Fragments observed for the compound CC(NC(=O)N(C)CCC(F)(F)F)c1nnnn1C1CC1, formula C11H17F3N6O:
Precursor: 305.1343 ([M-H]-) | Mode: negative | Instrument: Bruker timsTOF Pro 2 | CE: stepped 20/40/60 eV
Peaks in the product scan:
81.046  0.805 (C4H5N2-), 99.056  0.333 (C4H7N2O-), 120.033  0.038, 135.056  0.281, 150.067  0.410, 178.074  0.234 (C7H8N5O-), 191.106  0.029, 199.086  0.022, 209.115  1.000 (C8H13N6O-), 245.115  0.312 (C11H13N6O-)
CCS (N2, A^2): 164.2
